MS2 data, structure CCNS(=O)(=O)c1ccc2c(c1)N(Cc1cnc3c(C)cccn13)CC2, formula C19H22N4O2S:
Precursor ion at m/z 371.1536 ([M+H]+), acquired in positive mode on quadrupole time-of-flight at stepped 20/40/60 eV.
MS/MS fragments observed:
peak 371.155 / 1.00
peak 145.077 / 0.70
peak 146.084 / 0.53
peak 239.086 / 0.24
peak 133.077 / 0.22
peak 131.072 / 0.11
peak 130.066 / 0.05
peak 93.058 / 0.03
peak 92.050 / 0.02
